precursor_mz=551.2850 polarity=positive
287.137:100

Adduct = [2M+Na]+
Neutral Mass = 264.1474
Formula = C14H20N2O3
Instrument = Bruker timsTOF Pro 2
Collision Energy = 20 eV
Ccs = 233.9
